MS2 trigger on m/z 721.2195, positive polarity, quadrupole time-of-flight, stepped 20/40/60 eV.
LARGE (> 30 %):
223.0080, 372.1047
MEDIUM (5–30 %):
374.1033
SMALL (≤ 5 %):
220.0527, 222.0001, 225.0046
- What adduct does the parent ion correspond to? [2M+Na]+
- Identify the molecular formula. C18H20FNO3S
- SMILES: CC(C)Oc1ccccc1CS(=O)CC(=O)Nc1cccc(F)c1
